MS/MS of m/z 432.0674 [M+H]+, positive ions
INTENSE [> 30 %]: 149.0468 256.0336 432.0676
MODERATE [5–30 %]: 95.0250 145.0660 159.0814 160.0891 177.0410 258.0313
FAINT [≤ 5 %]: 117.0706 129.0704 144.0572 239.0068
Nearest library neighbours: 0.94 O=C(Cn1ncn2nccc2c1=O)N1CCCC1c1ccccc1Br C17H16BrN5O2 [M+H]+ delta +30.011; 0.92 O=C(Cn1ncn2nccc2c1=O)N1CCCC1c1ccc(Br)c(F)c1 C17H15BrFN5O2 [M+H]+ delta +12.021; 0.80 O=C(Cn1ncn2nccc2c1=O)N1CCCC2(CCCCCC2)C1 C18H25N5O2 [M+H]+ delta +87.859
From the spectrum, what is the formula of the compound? C18H18BrN5O3
Ion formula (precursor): C18H19BrN5O3+
Sum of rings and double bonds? 12
Predicted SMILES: COc1ccc(Br)cc1C1CCCN1C(=O)Cn1ncn2nccc2c1=O
Instrument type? Bruker timsTOF Pro 2
Energy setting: stepped 20/40/60 eV
Collision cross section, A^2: 186.7
